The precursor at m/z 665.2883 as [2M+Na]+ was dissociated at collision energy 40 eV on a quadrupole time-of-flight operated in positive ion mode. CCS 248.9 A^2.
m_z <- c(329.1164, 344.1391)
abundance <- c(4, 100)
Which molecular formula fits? C16H20FN3O3.
